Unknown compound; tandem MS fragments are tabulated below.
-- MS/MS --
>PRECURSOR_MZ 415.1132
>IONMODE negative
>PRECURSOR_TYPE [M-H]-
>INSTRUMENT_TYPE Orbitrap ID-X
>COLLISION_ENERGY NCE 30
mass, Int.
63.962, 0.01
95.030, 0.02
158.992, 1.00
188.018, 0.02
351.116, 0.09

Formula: C21H21FN2O4S
Smiles: CN(C1CCc2c(CC(=O)O)c3ccccc3n2C1)S(=O)(=O)c1ccc(F)cc1
